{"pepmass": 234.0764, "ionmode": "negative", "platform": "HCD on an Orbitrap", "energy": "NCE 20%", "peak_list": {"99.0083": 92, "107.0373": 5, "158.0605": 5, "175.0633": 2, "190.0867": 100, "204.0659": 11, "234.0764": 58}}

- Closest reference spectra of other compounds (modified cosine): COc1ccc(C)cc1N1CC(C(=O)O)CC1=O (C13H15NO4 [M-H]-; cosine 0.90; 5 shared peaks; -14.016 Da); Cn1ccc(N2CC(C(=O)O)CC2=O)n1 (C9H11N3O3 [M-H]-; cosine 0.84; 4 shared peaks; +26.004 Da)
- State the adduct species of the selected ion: [M-H]-
- Give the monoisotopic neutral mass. 235.0845
- So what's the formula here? C12H13NO4
- Structural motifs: carboxylic acid; lactam; methoxy; benzene ring
- Any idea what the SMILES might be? COc1ccccc1N1CC(C(=O)O)CC1=O
